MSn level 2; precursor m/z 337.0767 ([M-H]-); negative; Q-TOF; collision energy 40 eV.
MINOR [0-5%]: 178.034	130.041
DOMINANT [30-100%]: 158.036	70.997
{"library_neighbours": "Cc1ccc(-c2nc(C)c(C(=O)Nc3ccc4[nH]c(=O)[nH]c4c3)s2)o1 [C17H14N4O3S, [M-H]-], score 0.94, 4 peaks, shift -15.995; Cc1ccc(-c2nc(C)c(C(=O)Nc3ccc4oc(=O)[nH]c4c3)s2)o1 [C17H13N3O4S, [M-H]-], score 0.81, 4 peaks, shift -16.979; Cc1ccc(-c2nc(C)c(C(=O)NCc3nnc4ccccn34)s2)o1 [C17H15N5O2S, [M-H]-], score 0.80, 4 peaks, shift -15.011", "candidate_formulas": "C18H20Cl2O2 (-0.2 ppm), C17H14N4O2S (+0.7 ppm), C11H17Cl2FN6O (+4.4 ppm), C10H18ClF3N2O5 (-4.9 ppm), C16H19Cl2F3 (+7.1 ppm); 102 CHNOPSFCl formulas within 10 ppm", "formula": "C17H14N4O2S", "precursor_ion": "C17H13N4O2S-", "name": "N-(2H-indazol-6-yl)-4-methyl-2-(5-methylfuran-2-yl)-1,3-thiazole-5-carboxamide", "smiles": "n1[nH]cc2ccc(NC(=O)c3sc(-c4ccc(C)o4)nc3C)cc12"}
